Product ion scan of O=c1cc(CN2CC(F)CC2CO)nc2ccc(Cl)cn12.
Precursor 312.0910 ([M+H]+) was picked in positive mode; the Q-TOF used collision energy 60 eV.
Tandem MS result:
> 30 %: m/z 111.995; 139.006; 165.022 [C8H6ClN2+]
5–30 %: m/z 76.019; 82.066 [C5H8N+]; 131.061 [C8H7N2+]; 132.082 [C6H11FNO+]; 193.016 [C9H6ClN2O+]
≤ 5 %: m/z 80.050 [C5H6N+]; 118.065; 153.022; 167.037 [C8H8ClN2+]
